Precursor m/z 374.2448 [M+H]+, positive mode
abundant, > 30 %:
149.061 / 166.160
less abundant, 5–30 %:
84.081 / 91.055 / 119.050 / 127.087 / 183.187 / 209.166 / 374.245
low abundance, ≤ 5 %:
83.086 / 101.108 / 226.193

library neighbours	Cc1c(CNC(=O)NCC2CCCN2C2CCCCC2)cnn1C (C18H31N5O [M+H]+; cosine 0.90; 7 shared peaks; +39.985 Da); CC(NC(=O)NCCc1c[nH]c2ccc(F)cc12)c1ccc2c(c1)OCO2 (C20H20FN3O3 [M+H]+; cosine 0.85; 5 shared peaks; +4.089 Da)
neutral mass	373.2365
formula	C21H31N3O3
diagnostic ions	91.055 = benzyl/tropylium; 84.081 = tetrahydropyridinium (piperidine type)
smiles	c1(C(C)NC(=O)NC2CCN(C3CCCCC3)CC2)ccc2c(c1)OCO2
instrument	Bruker timsTOF Pro 2
collision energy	40 eV
